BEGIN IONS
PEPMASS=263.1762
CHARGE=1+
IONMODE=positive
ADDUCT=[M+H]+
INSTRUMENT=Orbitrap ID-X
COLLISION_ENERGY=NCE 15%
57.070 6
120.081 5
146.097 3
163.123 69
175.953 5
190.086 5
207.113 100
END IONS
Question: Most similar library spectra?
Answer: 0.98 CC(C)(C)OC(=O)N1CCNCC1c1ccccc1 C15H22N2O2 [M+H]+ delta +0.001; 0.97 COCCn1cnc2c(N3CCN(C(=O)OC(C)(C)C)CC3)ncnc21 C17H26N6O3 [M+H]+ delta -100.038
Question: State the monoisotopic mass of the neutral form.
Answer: 262.1681
Question: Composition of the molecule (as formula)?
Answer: C15H22N2O2
Question: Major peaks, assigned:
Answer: 207.113 C11H15N2O2+, 163.123 C10H15N2+, 57.070 C4H9+
